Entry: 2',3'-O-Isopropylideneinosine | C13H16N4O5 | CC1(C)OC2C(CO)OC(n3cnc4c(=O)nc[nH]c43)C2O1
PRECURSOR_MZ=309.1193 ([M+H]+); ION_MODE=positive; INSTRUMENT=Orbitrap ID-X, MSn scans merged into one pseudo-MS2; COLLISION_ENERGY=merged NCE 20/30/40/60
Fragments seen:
55.029|24,65.013|4,67.029|5,82.040|10,92.024|4,94.040|10,110.035|25,119.035|17,137.046|100
